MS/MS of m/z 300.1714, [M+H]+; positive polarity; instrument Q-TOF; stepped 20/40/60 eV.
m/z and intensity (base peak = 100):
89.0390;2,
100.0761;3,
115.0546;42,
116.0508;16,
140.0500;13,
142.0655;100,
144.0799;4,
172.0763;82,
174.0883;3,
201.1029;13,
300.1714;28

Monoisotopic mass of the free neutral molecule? 299.1634. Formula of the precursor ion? C17H22N3O2+. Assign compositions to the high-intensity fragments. 201.1029 C12H13N2O+; 172.0763 C11H10NO+; 142.0655 C10H8N+; 140.0500 C10H6N+; 116.0508 C8H6N+. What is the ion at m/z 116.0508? C8H6N+. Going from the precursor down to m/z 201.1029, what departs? C5H9NO. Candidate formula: C17H21N3O2. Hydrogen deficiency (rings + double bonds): 9. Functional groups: lactam; methoxy; secondary amine; benzene ring; pyridine. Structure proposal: n1c(OC)c(CNCC2CCCNC2=O)cc2ccccc12.
